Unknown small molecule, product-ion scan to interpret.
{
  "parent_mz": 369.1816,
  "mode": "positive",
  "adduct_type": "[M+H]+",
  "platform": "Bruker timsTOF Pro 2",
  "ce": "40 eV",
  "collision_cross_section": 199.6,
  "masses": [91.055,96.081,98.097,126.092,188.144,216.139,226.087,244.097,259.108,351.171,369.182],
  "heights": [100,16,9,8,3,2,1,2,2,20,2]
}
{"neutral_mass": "368.1736", "fragments": "351.171 C21H23N2O3+; 126.092 C7H12NO+; 98.097 C6H12N+; 96.081 C6H10N+; 91.055 C7H7+", "formula": "C21H24N2O4", "groups": "carboxylic acid, amide, phenol, tertiary amine, benzene ring, piperidine", "smiles": "CC1(C(=O)Nc2ccc(O)c(C(=O)O)c2)CCN(Cc2ccccc2)CC1"}
